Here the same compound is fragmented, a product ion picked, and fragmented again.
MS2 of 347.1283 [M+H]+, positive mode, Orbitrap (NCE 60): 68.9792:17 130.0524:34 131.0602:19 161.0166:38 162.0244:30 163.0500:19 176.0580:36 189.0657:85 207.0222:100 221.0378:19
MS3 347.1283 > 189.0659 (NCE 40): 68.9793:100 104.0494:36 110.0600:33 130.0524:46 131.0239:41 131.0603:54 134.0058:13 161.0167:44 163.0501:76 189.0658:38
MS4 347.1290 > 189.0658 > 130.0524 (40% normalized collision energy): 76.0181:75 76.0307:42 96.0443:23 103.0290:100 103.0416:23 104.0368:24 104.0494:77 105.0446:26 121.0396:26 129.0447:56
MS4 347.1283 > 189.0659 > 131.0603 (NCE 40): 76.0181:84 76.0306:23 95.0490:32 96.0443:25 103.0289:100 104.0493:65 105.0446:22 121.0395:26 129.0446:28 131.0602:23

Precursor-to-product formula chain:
C15H19N6O2S+ -(C5H10N4S)-> C10H9N2O2+ -(C2H3O2)-> C8H6N2+
C15H19N6O2S+ -(C5H10N4S)-> C10H9N2O2+ -(C2H2O2)-> C8H7N2+
{"formula": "C15H18N6O2S", "smiles": "COC(=O)c1cccn2cc(CSc3nnnn3C(C)(C)C)nc12", "name": "methyl 2-{[(1-tert-butyl-1H-1,2,3,4-tetrazol-5-yl)sulfanyl]methyl}imidazo[1,2-a]pyridine-8-carboxylate"}
